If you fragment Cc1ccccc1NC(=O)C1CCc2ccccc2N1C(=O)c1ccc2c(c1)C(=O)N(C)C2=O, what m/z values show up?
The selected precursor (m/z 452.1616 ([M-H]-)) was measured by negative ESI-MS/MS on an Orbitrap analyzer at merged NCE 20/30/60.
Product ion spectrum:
+++, over 30%: 319.1082 [C19H15N2O3-] / 291.1132 [C18H15N2O2-] / 178.0502
++, 5 to 30%: 452.1615 [C27H22N3O4-] / 293.0925 [C17H13N2O3-] / 263.1181 [C17H15N2O-] / 158.0605 [C10H8NO-] / 134.0605 [C8H8NO-] / 130.0656 [C9H8N-] / 52.0187 [C3H2N-]
+, up to 5%: 320.0795 [C18H12N2O4-] / 256.0482 [C13H8N2O4-] / 204.0295 / 160.0397 [C9H6NO2-] / 128.0500 [C9H6N-] / 106.0657 [C7H8N-]
